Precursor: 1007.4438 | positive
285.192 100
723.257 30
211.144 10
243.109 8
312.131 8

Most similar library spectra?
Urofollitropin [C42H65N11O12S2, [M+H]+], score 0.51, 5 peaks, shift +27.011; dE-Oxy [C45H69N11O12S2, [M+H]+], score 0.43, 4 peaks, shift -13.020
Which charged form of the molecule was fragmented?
[M+H]+
Q: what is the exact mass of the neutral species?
1006.4365
Formula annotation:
C43H66N12O12S2
Precursor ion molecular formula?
C43H67N12O12S2+
Give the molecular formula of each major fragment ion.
285.192 C13H25N4O3+
So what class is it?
Carboxylic acids and derivatives / Amino acids, peptides, and analogues
NP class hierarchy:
Amino acids and Peptides / Oligopeptides
Any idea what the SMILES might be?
C(C)(CC)C1NC(=O)C(Cc2ccc(O)cc2)NC(=O)C(N)CSSCC(C(=O)N2CCCC2C(=O)NC(CC(C)C)C(=O)NCC(N)=O)NC(=O)C(CC(N)=O)NC(=O)C(CCC(N)=O)NC1=O
Structure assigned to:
oxystin
Which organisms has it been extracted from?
Oxystelma esculentum
MS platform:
Orbitrap ID-X
Energy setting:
NCE 20%
